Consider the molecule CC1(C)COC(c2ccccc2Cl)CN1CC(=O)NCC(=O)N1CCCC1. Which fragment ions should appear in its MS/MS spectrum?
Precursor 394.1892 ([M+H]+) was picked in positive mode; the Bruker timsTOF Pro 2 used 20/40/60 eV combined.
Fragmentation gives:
s, > 30 %: 166.0424 [C9H9ClN+] 238.1003 [C13H17ClNO+] 394.1907 [C20H29ClN3O3+]
m, 5–30 %: 103.0551 [C8H7+] 129.1030 [C6H13N2O+] 130.0659 [C9H8N+] 131.0736 [C9H9N+] 139.0316 [C8H8Cl+] 223.0640 [C11H12ClN2O+] 265.1112 [C14H18ClN2O+] 322.1327 [C16H21ClN3O2+]
w, ≤ 5 %: 323.1196 [C16H20ClN2O3+]
CCS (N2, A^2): 197.8
